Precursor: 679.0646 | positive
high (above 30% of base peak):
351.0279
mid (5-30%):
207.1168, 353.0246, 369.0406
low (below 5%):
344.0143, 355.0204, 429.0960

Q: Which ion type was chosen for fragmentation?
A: [2M+Na]+
Q: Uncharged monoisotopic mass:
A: 328.0381
Q: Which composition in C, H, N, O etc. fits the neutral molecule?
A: C14H14Cl2N2O3
Q: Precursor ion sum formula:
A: C28H28Cl4N4NaO6+
Q: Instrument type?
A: Bruker timsTOF Pro 2
Q: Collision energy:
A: 40 eV
Q: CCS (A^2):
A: 232.7
